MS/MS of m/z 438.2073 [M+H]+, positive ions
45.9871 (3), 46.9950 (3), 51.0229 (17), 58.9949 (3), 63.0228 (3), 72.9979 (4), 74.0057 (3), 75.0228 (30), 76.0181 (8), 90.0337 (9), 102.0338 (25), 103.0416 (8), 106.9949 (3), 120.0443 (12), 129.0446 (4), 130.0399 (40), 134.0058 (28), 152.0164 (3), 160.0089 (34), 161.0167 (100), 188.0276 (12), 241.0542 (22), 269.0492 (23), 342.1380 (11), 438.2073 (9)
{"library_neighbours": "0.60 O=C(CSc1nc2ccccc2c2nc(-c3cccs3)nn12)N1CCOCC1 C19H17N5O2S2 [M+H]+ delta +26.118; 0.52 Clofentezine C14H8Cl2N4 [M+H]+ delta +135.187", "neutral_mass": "437.1998", "formula": "C22H27N7OS", "fragments": "342.1380 C17H20N5OS+; 269.0492 C13H9N4OS+; 241.0542 C12H9N4S+; 90.0337 C6H4N+; 76.0181 C5H2N+; 58.9949 C2H3S+; 45.9871 CH2S+", "smiles": "CCN(CC)C(=O)CSc1nc2ccccc2c2nc(CCn3nc(C)cc3C)nn12", "instrument": "Orbitrap ID-X, MSn scans merged into one pseudo-MS2", "collision_energy": "merged NCE 20/30/40/45/60"}
